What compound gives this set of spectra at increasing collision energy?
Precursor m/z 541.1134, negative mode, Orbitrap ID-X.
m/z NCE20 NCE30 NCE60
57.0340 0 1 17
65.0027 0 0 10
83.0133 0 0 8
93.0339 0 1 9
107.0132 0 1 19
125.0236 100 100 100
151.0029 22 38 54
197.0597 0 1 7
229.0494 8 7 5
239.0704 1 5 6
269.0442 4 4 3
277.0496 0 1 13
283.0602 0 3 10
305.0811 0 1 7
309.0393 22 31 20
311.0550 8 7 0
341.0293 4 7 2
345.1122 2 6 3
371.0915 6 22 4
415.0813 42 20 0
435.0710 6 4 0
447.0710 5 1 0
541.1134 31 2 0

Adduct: [M-H]-
Formula: C30H22O10
Class: Biflavonoids and polyflavonoids
Np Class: Shikimates and Phenylpropanoids; Flavonoids
Smiles: O=C1c2c(O)cc(O)cc2OC(c2ccc(O)cc2)C1C1C(=O)c2c(O)cc(O)cc2OC1c1ccc(O)cc1
